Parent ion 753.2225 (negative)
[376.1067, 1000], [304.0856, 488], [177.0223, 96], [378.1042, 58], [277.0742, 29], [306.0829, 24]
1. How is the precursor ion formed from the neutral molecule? [2M-H]-
2. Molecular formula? C18H20ClN3O4
3. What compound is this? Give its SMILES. O=C(O)CCN(C(=O)c1cnn(-c2ccc(Cl)cc2)c1)C1CCOCC1
4. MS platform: Bruker timsTOF Pro 2
5. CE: 20/40/60 eV combined
6. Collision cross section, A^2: 267.5
